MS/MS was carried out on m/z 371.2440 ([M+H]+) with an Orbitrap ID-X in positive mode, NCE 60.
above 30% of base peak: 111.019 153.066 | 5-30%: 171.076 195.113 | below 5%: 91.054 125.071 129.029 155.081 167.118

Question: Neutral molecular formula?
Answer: C21H30N4O2
Question: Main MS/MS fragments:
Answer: 195.113 C10H15N2O2+; 153.066 C7H9N2O2+
Question: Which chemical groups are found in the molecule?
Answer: amide; tertiary amine; benzene ring; piperazine; pyrazole
Question: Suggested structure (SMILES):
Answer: CCCOc1nn(CCC)cc1C(=O)N1CCN(Cc2ccccc2)CC1
